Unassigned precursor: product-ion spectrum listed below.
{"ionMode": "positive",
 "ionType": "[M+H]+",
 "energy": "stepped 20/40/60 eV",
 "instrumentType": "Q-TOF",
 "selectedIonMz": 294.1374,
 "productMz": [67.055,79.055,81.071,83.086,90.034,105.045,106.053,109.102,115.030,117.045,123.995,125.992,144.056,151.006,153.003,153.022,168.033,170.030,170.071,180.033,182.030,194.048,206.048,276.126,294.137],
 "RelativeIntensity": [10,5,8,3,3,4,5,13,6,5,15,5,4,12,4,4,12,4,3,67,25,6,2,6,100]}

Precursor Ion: C15H21ClN3O+
Fragments: 180.033 C8H7ClN3+, 168.033 C7H7ClN3+, 151.006 C7H4ClN2+, 123.995 C6H3ClN+, 109.102 C8H13+
Formula: C15H20ClN3O
Rdbe: 7
Smiles: C(#N)c1cc(Cl)c(N2CCCC(CCO)CC2)nc1C
